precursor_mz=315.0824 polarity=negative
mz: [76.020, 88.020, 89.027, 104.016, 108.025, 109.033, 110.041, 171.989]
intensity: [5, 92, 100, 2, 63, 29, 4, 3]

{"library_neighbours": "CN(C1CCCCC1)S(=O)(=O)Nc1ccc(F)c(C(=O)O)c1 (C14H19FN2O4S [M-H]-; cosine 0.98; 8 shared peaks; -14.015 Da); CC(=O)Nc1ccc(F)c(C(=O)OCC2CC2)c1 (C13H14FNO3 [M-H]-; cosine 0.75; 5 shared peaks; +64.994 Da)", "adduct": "[M-H]-", "candidate_formulas": "C13H17FN2O4S (+1.2 ppm), C11H22FO5PS (-4.1 ppm), C10H16ClF3N4O2 (-5.4 ppm), C14H18FO5P (+6.6 ppm), C9H13FN8O2S (+9.7 ppm); 65 CHNOPSFCl formulas within 10 ppm", "formula": "C13H17FN2O4S", "precursor_ion": "C13H16FN2O4S-", "fragments": "110.041 C6H5FN-, 108.025 C6H3FN-, 89.027 C6H3N-, 88.020 C6H2N-", "groups": "carboxylic acid; aniline nitrogen; sulfonamide; benzene ring; piperidine; aryl fluoride", "smiles": "CC1CCN(S(=O)(=O)Nc2ccc(F)c(C(=O)O)c2)CC1", "instrument": "Bruker timsTOF Pro 2", "collision_energy": "60 eV", "ccs": "169.0"}
